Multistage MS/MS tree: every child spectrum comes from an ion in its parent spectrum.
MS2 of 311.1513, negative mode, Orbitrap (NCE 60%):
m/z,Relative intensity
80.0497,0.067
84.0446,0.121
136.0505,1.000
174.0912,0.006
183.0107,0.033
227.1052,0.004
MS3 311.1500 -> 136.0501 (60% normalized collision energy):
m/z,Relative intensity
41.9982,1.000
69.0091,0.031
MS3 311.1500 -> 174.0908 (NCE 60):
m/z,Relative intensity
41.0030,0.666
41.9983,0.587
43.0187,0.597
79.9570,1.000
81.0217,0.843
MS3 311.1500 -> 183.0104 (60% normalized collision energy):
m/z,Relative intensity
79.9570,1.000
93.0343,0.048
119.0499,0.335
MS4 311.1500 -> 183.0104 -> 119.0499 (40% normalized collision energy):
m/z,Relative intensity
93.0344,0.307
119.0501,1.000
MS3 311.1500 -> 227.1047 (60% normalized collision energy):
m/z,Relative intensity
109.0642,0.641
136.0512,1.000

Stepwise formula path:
C17H19N4O2- -(C4H6NO)-> C13H13N3O-
Adduct: [M-H]-
Formula: C17H20N4O2
Smiles: O=C(Nc1n[nH]c(C)c1C)c1ccc(CN2CCCC2=O)cc1
